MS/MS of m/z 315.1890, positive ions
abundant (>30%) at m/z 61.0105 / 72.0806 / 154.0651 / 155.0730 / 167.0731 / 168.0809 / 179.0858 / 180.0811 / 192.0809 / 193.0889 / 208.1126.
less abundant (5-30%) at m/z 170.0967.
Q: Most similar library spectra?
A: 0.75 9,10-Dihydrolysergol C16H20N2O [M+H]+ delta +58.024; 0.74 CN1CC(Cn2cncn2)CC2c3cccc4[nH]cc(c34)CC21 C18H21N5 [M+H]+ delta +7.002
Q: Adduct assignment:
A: [M+H]+
Q: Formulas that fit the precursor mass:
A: C19H26N2S (+0.2 ppm), C14H29F2O3P (-1.6 ppm), C16H27FN2OS (-3.5 ppm), C16H24F2N2O2 (+3.6 ppm); 11 CHNOPSFCl formulas within 5 ppm
Q: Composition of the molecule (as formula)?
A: C19H26N2S
Q: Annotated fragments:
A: 208.1126 C15H14N+, 193.0889 C14H11N+, 180.0811 C13H10N+, 168.0809 C12H10N+, 167.0731 C12H9N+, 154.0651 C11H8N+, 72.0806 C4H10N+, 61.0105 C2H5S+
Q: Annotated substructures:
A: tertiary amine; thioether; benzene ring; indole; piperidine
Q: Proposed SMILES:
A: CCCN1CC(CSC)CC2c3cccc4[nH]cc(c34)CC21
Q: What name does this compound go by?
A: pergolide
Q: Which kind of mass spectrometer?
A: Orbitrap ID-X
Q: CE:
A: NCE 60%
